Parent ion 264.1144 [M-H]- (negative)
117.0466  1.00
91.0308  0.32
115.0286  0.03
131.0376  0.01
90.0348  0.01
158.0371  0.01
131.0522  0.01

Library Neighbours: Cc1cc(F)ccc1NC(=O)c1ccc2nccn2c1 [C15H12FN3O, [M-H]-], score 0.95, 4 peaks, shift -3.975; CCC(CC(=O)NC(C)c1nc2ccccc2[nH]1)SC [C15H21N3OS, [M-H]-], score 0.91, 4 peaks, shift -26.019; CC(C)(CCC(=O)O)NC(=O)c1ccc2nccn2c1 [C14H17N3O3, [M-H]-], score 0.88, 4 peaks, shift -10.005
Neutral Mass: 265.1215
Formula: C16H15N3O
Fragments: 117.0466 C7H5N2-
Smiles: CCc1ccccc1NC(=O)c1ccc2nccn2c1
Instrument: Bruker timsTOF Pro 2
Collision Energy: 60 eV
Ccs: 163.8
